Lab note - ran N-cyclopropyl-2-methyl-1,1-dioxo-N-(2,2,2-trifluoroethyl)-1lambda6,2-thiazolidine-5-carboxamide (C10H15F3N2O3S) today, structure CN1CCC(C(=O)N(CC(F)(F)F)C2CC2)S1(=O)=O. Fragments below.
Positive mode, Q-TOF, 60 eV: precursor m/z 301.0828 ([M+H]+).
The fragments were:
92.0310 = 1000 C3H4F2N+
140.0690 = 820 C5H9F3N+
70.0661 = 778 C4H8N+
112.0370 = 465 C3H5F3N+
120.0626 = 378 C5H8F2N+
98.0604 = 314 C5H8NO+
80.0504 = 119
125.0466 = 107
CCS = 156.3
